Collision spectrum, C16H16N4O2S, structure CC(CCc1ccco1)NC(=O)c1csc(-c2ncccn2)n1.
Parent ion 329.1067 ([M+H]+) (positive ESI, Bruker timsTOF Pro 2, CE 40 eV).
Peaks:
**Intense, > 30 %** 190.0076 [C8H4N3OS+]
**Moderate, 5–30 %** 81.0339 [C5H5O+] 162.0125 [C7H4N3S+] 192.0035
